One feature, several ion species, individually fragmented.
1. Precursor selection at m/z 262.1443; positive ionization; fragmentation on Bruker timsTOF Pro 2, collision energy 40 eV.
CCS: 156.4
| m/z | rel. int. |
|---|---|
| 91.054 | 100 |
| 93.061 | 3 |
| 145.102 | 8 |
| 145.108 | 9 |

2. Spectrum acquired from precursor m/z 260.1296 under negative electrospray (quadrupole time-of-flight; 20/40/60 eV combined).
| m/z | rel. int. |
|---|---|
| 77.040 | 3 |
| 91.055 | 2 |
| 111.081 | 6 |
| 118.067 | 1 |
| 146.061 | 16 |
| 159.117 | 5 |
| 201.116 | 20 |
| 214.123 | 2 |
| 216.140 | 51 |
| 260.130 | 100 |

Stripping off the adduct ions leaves 261.1370 from 262.1443 as [M+H]+; 261.1369 from 260.1296 as [M-H]-.
What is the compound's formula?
C15H19NO3
Assigned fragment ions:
from the [M-H]- precursor, 216.140 C14H18NO-, 201.116 C13H15NO-, 146.061 C9H8NO-, 111.081 C7H11O-
Structure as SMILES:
CN(CC(=O)O)C(=O)C1(c2ccccc2)CCCC1
Chemical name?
2-[N-methyl-1-(1-phenylcyclopentyl)formamido]acetic acid
